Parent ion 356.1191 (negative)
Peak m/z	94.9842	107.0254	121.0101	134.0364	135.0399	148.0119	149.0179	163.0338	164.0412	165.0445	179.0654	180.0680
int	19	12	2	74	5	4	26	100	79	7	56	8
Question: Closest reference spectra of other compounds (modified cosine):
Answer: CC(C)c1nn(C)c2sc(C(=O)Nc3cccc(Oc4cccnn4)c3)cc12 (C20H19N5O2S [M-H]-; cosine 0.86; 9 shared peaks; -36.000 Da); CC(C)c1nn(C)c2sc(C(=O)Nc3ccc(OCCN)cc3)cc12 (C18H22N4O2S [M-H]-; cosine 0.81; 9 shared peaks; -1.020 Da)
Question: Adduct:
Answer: [M-H]-
Question: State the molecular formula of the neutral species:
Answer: C17H19N5O2S
Question: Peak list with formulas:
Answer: 179.0654 C9H11N2S-, 164.0412 C8H8N2S-, 163.0338 C8H7N2S-, 149.0179 C7H5N2S-, 148.0119 C7H4N2S-, 134.0364 C6H4N3O-
Question: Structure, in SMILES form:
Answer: CC(=O)Nc1ncccc1NC(=O)c1cc2c(C(C)C)nn(C)c2s1
Question: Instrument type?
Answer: Bruker timsTOF Pro 2
Question: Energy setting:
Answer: 60 eV
Question: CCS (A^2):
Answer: 192.6
